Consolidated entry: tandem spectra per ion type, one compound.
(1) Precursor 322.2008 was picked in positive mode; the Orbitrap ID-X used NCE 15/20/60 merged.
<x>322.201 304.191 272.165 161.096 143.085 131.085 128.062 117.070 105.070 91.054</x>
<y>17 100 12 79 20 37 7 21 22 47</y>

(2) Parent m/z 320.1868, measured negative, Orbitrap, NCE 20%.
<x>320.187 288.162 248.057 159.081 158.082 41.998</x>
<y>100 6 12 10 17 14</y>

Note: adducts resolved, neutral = 321.1935 from 322.2008 as [M+H]+, 321.1941 from 320.1868 as [M-H]-.
FORMULA	C18H27NO4
FRAGMENTS	from the [M-H]- precursor, 288.162 C17H22NO3-; 159.081 C11H11O-; 158.082 C7H12NO3-; 41.998 CNO-
SMILES	COCCC(C)(O)CNC(=O)C1(c2ccccc2)CCOCC1
